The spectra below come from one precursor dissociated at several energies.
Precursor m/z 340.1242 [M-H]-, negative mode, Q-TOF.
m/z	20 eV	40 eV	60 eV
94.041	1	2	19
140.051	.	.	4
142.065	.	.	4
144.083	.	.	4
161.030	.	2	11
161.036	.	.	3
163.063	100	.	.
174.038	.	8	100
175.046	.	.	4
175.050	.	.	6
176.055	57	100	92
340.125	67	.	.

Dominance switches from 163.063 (C7H7N4O-) to 174.038 (C10H8NS-) across the collision energy range.
FRAGMENTS	176.055 C10H10NS-; 174.038 C10H8NS-; 163.063 C7H7N4O-; 161.030 C9H7NS-; 94.041 C4H4N3-
FORMULA	C17H19N5OS
SMILES	Cc1cc(C)c2c(C)c(C(=O)NCCNc3cnccn3)sc2n1
